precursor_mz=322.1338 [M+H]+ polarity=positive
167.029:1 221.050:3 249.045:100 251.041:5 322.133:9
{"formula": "C14H19N5O2S", "fragments": "249.045 C10H9N4O2S+", "smiles": "CCN(CC)C(=O)CSc1nncn1-c1ccc(OC)nc1", "name": "N,N-diethyl-2-{[4-(6-methoxypyridin-3-yl)-4H-1,2,4-triazol-3-yl]sulfanyl}acetamide", "instrument": "Bruker timsTOF Pro 2", "collision_energy": "20 eV", "ccs": "176.2"}
